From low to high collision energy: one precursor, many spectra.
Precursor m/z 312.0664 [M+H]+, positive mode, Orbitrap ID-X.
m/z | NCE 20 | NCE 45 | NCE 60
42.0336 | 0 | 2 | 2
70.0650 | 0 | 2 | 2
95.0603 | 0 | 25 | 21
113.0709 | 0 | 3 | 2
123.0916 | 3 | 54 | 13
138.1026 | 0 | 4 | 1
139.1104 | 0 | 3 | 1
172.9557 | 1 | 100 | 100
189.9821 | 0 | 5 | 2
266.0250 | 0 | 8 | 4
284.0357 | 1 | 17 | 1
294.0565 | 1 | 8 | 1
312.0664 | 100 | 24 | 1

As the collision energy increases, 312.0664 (C14H16Cl2N3O+) gives way to 172.9557 (C7H3Cl2O+) as the dominant ion.
{"fragments": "284.0357 C12H12Cl2N3O+; 172.9557 C7H3Cl2O+; 123.0916 C7H11N2+; 95.0603 C5H7N2+", "formula": "C14H15Cl2N3O", "smiles": "CCn1nc(C)c(NC(=O)c2c(Cl)cccc2Cl)c1C"}
